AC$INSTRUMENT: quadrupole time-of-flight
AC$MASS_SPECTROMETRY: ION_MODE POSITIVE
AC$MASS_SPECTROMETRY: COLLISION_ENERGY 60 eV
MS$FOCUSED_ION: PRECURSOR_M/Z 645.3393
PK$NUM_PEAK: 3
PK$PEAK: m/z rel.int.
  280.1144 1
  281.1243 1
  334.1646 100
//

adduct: [2M+Na]+
formula: C17H21N5O
